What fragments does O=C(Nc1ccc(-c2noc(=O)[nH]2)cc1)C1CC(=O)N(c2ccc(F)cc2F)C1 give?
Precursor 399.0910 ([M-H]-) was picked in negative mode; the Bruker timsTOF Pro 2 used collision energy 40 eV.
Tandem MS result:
big peaks (> 30 %):
215.0467 [C11H7N2O3-]
mid-size peaks (5–30 %):
133.0402 [C7H5N2O-], 162.0359 [C9H5FNO-], 186.0670 [C10H8N3O-], 187.0521, 214.0622 [C11H8N3O2-], 399.0923 [C19H13F2N4O4-]
small peaks (≤ 5 %):
131.0478, 144.0463, 190.0307 [C10H5FNO2-], 210.0375 [C10H6F2NO2-], 356.0864 [C18H12F2N3O3-]
Ion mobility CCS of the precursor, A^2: 201.8
